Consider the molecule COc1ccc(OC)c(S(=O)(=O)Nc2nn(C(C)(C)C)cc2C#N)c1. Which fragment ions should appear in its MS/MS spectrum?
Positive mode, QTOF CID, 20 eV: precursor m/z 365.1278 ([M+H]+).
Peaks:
365.1287 -> 28
311.0623 -> 21
309.0656 -> 285
203.0190 -> 59
201.0222 -> 1000
153.0550 -> 67
137.0600 -> 527
109.0650 -> 192
107.0494 -> 40
Collision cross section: 185.2
